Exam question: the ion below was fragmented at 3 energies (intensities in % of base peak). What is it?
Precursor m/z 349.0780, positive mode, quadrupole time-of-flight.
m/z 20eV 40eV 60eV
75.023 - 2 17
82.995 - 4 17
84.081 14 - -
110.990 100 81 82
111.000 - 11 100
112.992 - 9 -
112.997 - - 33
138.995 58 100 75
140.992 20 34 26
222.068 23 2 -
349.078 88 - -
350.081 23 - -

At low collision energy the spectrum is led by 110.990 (C5H3OS+); at high energy, 111.000 (C6H4Cl+) takes over.
Selected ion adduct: [M+H]+. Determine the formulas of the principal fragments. 222.068 C12H13ClNO+, 138.995 C7H4ClO+, 111.000 C6H4Cl+, 110.990 C5H3OS+, 84.081 C5H10N+, 82.995 C4H3S+, 75.023 C6H3+. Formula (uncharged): C17H17ClN2O2S. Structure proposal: C1CC(NC(=O)c2ccsc2)CCN1C(=O)c1ccccc1Cl.
